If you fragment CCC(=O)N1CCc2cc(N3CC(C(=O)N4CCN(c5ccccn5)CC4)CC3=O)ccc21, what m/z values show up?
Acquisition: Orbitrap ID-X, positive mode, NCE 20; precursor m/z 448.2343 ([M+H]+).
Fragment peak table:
147.0916 (3, C9H11N2+), 203.1177 (21, C12H15N2O+), 246.1236 (73, C13H16N3O2+), 392.2078 (24, C22H26N5O2+), 448.2338 (100, C25H30N5O3+)
